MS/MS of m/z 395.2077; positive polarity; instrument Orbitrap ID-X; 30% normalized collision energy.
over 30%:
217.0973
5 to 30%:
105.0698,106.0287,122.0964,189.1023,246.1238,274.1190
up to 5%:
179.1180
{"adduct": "[M+H]+", "formula": "C22H26N4O3", "fragments": "274.1190 C14H16N3O3+, 246.1238 C13H16N3O2+, 217.0973 C12H13N2O2+, 189.1023 C11H13N2O+, 106.0287 C6H4NO+", "name": "N-(2-phenylethyl)-2-{[1-(pyridine-4-carbonyl)piperidin-3-yl]formamido}acetamide", "smiles": "C1CCN(C(=O)c2ccncc2)CC1C(=O)NCC(=O)NCCc1ccccc1"}
